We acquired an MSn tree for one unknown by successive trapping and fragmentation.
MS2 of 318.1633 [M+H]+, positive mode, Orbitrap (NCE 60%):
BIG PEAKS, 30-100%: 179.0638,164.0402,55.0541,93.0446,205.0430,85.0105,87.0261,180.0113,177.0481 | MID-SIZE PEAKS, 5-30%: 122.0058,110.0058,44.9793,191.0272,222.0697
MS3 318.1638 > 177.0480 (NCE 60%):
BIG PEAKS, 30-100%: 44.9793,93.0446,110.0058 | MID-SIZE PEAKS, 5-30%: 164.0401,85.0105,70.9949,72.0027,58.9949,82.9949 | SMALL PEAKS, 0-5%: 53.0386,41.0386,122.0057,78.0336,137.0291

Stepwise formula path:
C17H24N3OS+ -(C8H15NO)-> C9H9N2S+
Formula: C17H23N3OS
Smiles: C1CC(NC(=O)c2sc(-n3cccc3)nc2CC)CCC1C
Name: 4-ETHYL-N-(4-METHYLCYCLOHEXYL)-2-(1H-PYRROL-1-YL)-1,3-THIAZOLE-5-CARBOXAMIDE
